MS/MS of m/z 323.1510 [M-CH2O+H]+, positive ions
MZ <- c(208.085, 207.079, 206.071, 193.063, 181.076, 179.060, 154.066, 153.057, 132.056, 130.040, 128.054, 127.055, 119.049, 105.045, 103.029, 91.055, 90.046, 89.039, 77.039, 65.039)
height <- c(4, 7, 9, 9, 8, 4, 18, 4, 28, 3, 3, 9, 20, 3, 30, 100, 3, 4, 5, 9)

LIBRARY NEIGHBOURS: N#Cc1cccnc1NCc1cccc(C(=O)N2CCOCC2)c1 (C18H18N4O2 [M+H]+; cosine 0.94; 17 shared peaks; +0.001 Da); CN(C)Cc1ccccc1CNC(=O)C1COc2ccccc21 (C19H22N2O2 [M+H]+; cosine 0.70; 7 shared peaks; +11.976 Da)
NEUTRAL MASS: 352.1535
FORMULA: C19H20N4O3
PRECURSOR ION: C18H19N4O2+
FRAGMENTS: 119.049 C8H7O+; 105.045 C6H5N2+; 103.029 C6H3N2+; 91.055 C7H7+; 90.046 C7H6+; 89.039 C7H5+; 77.039 C6H5+
GROUPS: amide; benzene ring; imidazole
SMILES: Cn1c(=O)n(CCC(=O)NC(C(N)=O)c2ccccc2)c2ccccc21
NAME: N-[carbamoyl(phenyl)methyl]-3-(3-methyl-2-oxo-2,3-dihydro-1H-1,3-benzodiazol-1-yl)propanamide
INSTRUMENT: Bruker timsTOF Pro 2
COLLISION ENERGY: 60 eV
CCS: 182.3
